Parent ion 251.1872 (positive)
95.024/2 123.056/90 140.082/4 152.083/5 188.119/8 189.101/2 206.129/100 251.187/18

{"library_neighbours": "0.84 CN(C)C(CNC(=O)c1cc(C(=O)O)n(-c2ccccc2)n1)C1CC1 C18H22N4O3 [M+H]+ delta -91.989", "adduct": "[M+H]+", "candidate_formulas": "C13H22N4O (+2.2 ppm), C11H27N2O2P (-4.4 ppm), C12H27ClN2O (-5.1 ppm), C12H26O5 (+7.6 ppm); 5 CHNOPSFCl formulas within 10 ppm", "formula": "C13H22N4O", "fragments": "206.129 C11H16N3O+; 188.119 C11H14N3+; 123.056 C6H7N2O+", "neutral_losses": "C2H7N (dimethylamine or ethylamine) to 206.129", "smiles": "CCn1ccc(C(=O)NCC(C2CC2)N(C)C)n1", "name": "N-[2-cyclopropyl-2-(dimethylamino)ethyl]-1-ethyl-1H-pyrazole-3-carboxamide", "instrument": "Bruker timsTOF Pro 2", "collision_energy": "20 eV", "ccs": "160.7"}
